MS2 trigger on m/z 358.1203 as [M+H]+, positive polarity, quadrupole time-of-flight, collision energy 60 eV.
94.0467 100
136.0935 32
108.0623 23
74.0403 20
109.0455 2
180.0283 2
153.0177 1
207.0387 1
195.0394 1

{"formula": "C16H18F3N3OS", "fragments": "136.0935 C6H12F2N+; 108.0623 C4H8F2N+; 94.0467 C3H6F2N+; 74.0403 C3H5FN+", "groups": "amide; tertiary amine; benzene ring; thiazole; aryl fluoride", "name": "2-[(2,2-difluoroethyl)(propyl)amino]-N-[4-(4-fluorophenyl)-1,3-thiazol-2-yl]acetamide", "smiles": "CCCN(CC(=O)Nc1nc(-c2ccc(F)cc2)cs1)CC(F)F"}
